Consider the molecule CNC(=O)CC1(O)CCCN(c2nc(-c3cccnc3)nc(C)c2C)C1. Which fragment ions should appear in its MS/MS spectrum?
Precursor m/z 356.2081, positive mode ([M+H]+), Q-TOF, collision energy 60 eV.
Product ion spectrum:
medium (5-30%): m/z 68.0494 79.0543 80.0495 81.0698 82.0651 110.0605 110.0971 200.1112 211.0978 225.1147 279.1609
large (30-100%): m/z 105.0448 138.0919 143.0608 184.0876 186.1021 201.1138 213.1143 227.1295 283.1552
CCS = 186.3
